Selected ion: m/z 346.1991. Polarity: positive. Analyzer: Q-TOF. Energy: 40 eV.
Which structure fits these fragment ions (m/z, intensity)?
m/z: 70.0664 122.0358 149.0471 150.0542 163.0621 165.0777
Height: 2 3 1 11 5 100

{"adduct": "[M+H]+", "formula": "C16H23N7O2", "groups": "aniline nitrogen, urea, pyrrolidine, pyrimidine", "smiles": "CC(C)c1nc(C2CCCN2C(=O)Nc2cnc(N(C)C)nc2)no1", "name": "N-[2-(dimethylamino)pyrimidin-5-yl]-2-[5-(propan-2-yl)-1,2,4-oxadiazol-3-yl]pyrrolidine-1-carboxamide"}
